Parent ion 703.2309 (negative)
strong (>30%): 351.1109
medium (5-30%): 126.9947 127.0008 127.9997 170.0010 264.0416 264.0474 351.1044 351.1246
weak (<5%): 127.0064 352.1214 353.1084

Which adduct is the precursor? [2M-H]-
Proposed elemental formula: C17H21ClN2O4
Precursor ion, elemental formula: C34H41Cl2N4O8-
Annotate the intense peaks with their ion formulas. 351.1109 C17H20ClN2O4-; 170.0010 C7H5ClNO2-; 126.9947 C6H4ClO-
Count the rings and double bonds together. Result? 8
2D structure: O=C(c1c(O)cccc1Cl)N1CCCC(C(=O)N2CCOCC2)C1
What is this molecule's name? 3-chloro-2-[3-(morpholine-4-carbonyl)piperidine-1-carbonyl]phenol
MS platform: Bruker timsTOF Pro 2
Energy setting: 60 eV
Collision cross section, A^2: 249.3
